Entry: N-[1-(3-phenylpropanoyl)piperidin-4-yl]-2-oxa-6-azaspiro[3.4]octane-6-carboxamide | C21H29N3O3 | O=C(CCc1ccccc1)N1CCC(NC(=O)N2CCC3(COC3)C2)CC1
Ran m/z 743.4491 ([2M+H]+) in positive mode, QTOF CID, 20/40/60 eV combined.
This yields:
**weak, ≤ 5 %** 140.070 [C7H10NO2+]
**medium, 5–30 %** 259.144 [C15H19N2O2+], 114.093 [C6H12NO+], 127.087 [C6H11N2O+]
**strong, > 30 %** 372.228 [C21H30N3O3+]
